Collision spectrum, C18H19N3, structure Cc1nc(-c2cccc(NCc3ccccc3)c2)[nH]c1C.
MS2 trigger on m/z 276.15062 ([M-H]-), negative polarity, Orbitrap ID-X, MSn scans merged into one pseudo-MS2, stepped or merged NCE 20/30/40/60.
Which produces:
|mz|I(rel)|label|
|:---|:---|:---|
|90.03497|0.14|C6H4N-|
|157.07713|0.12|C10H9N2-|
|158.08476|0.31|C10H10N2-|
|184.08776|0.03|C11H10N3-|
|185.09559|1.00|C11H11N3-|
|276.15007|0.22|C18H18N3-|
